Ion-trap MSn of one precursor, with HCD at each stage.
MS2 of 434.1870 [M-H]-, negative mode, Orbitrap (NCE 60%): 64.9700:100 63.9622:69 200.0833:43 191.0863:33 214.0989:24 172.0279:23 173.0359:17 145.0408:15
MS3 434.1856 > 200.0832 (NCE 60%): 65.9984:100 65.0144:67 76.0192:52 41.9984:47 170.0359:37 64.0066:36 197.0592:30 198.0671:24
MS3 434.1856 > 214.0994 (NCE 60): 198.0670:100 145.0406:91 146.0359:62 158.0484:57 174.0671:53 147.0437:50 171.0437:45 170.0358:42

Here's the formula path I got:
C20H28N5O4S- -(C9H18N2O3S)-> C11H10N3O-
C20H28N5O4S- -(C8H16N2O3S)-> C12H12N3O-
1. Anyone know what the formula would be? C20H29N5O4S
2. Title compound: 1-({2-METHYL-5-[4-(PYRROLIDINE-1-CARBONYL)-1H-PYRAZOL-5-YL]FURAN-3-YL}SULFONYL)-4-PROPYLPIPERAZINE
3. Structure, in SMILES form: CCCN1CCN(S(=O)(=O)c2cc(-c3[nH]ncc3C(=O)N3CCCC3)oc2C)CC1
